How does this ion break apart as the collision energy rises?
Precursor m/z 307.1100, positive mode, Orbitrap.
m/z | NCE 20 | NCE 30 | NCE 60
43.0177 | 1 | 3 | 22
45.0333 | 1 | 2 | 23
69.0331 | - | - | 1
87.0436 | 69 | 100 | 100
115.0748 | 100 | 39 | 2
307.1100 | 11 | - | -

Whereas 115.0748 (C6H11O2+) is the most intense fragment under gentle conditions, 87.0436 (C4H7O2+) prevails under harsh ones.
{"adduct": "[M+H]+", "formula": "C15H18N2O3S", "smiles": "CCOC(=O)CCCSc1nc2ccccc2c(=O)n1C", "name": "ethyl 4-[(3-methyl-4-oxo-3,4-dihydroquinazolin-2-yl)sulfanyl]butanoate"}
